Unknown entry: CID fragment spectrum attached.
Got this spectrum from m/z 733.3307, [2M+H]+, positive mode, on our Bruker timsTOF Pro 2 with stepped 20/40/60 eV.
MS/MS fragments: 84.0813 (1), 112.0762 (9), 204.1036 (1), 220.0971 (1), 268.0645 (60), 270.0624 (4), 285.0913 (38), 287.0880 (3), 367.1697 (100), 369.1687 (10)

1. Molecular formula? C18H26N2O4S
2. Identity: N-cyclohexyl-4-[2-oxo-2-(pyrrolidin-1-yl)ethoxy]benzene-1-sulfonamide
3. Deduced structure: O=C(COc1ccc(S(=O)(=O)NC2CCCCC2)cc1)N1CCCC1
